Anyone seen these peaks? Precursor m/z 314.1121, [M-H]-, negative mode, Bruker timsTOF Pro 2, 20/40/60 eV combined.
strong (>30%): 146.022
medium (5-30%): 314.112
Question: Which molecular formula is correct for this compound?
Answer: C14H16F3N3O2
Question: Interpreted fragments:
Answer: 146.022 C6H3F3N-
Question: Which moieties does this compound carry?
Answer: amide, pyridine, pyrrolidine, trifluoromethyl
Question: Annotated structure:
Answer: CCC(=O)N1CCC(NC(=O)c2ccncc2C(F)(F)F)C1
